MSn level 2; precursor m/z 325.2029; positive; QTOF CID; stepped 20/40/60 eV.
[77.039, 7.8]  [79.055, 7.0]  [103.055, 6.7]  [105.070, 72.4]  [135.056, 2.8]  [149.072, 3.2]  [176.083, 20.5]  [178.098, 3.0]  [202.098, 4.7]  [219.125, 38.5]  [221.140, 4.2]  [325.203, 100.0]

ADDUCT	[M+H]+
NEUTRAL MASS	324.1950
FORMULA	C19H24N4O
DIAGNOSTIC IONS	77.039 = phenyl
SMILES	CCN(Cc1nc(N)c2c(C)c(C)oc2n1)Cc1ccccc1C
NAME	2-({ethyl[(2-methylphenyl)methyl]amino}methyl)-5,6-dimethylfuro[2,3-d]pyrimidin-4-amine
